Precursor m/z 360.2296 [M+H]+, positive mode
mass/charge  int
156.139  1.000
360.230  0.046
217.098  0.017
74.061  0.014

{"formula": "C20H29N3O3", "precursor_ion": "C20H30N3O3+", "fragments": "156.139 C9H18NO+", "smiles": "Cc1cc(C)cc(OCc2noc(CN(CCO)C3CCCCC3)n2)c1", "instrument": "Bruker timsTOF Pro 2", "collision_energy": "20 eV", "ccs": "185.9"}
